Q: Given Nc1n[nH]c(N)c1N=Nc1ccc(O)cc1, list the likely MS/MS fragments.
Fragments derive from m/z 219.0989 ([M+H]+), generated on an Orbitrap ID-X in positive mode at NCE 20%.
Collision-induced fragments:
intense [above 30% of base peak]: [219.0990]
moderate [5-30%]: [109.0519 121.0394 202.0722]
faint [below 5%]: [99.0662 108.0441 122.0597 160.0503]
